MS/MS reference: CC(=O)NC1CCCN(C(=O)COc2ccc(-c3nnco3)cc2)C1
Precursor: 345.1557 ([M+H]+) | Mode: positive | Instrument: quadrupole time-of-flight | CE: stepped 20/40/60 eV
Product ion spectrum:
68.0500 ... 4
82.0656 ... 10
83.0731 ... 11
84.0812 ... 28
90.0342 ... 8
96.0813 ... 21
97.0888 ... 11
105.0342 ... 6
118.0291 ... 13
125.0837 ... 10
126.0907 ... 6
145.0402 ... 15
147.0558 ... 14
163.0508 ... 5
175.0508 ... 29
258.1241 ... 13
286.1195 ... 37
303.1454 ... 56
304.1297 ... 7
345.1563 ... 100
